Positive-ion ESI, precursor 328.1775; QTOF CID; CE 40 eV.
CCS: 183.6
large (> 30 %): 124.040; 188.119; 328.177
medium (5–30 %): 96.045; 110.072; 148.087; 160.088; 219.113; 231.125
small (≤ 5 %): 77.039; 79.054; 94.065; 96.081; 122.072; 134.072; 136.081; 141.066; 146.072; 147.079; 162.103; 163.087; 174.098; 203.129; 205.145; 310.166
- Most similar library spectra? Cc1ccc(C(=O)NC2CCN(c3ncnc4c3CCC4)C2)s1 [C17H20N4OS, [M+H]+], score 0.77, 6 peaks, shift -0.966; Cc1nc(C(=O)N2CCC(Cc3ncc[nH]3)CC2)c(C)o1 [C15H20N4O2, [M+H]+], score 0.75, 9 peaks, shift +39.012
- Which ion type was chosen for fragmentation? [M+H]+
- Formulas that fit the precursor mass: C9H23ClFN9O (+1.3 ppm), C17H21N5O2 (+2.1 ppm), C13H26FNO7 (+2.7 ppm), C15H26N3O3P (-2.9 ppm); 30 CHNOPSFCl formulas within 10 ppm
- Empirical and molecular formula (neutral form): C17H21N5O2
- Equivalents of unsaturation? 10
- Inferred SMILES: CCc1nc(C(=O)N2CC3CCC(C2)N3c2cc(C)ncn2)co1
